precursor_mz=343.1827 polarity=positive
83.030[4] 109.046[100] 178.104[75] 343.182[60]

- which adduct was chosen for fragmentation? [M+H]+
- Monoisotopic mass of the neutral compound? 342.1744
- Formulas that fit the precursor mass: C11H26N4O8 (+1.1 ppm), C12H30N4O3S2 (-1.5 ppm), C20H23FN2O2 (+3.1 ppm); 43 CHNOPSFCl formulas within 10 ppm
- Formula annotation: C20H23FN2O2
- RDBE: 10
- Which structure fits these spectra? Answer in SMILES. O=C(C1CCCN1Cc1ccc(F)cc1)N1CCCc2occc2C1
- Which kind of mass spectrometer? Bruker timsTOF Pro 2
- Energy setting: 20/40/60 eV combined
- Collision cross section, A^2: 173.7
